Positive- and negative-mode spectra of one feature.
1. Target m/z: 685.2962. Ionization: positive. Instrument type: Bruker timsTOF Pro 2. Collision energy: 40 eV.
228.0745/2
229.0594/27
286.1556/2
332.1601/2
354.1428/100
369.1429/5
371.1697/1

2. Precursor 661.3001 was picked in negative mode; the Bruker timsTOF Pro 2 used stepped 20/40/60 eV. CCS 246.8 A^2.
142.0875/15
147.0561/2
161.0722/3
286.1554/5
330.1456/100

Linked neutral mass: 331.1535 from 685.2962 as [2M+Na]+, 331.1537 from 661.3001 as [2M-H]-
Best-fit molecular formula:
C17H21N3O4
Exercise: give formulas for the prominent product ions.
from the [2M+Na]+ precursor, 354.1428 C17H21N3NaO4+
Elucidated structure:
N(C(=O)Cn1c(=O)n(C)c2ccccc21)C1(C(=O)O)CCCCC1
